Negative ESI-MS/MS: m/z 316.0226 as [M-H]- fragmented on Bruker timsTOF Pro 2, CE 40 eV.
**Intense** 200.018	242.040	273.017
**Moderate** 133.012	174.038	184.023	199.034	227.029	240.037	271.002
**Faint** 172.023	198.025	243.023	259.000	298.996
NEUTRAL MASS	317.0293
PRECURSOR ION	C14H10N3O2S2-
FRAGMENTS	273.017 C13H9N2OS2-, 271.002 C13H7N2OS2-, 199.034 C11H7N2S-
NEUTRAL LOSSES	CHNO (isocyanic acid) to 273.017, CH3NO (formamide (or NH3 + CO)) to 271.002
FORMULA	C14H11N3O2S2
GROUPS	amide, phenol, thioether, benzene ring, thiophene, pyrimidine
SMILES	NC(=O)CSc1nc(O)c2c(-c3ccccc3)csc2n1
